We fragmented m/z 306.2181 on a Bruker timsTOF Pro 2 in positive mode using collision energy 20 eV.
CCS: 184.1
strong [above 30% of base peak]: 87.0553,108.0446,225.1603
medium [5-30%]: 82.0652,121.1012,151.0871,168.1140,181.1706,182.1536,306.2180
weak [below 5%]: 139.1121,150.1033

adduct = [M+H]+
fragments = 225.1603 C12H21N2O2+, 108.0446 C6H6NO+, 87.0553 C3H7N2O+
formula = C17H27N3O2
rdbe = 6
groups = amide
smiles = Cn1cccc1C(=O)NCCNC(=O)CCC1CCCCC1
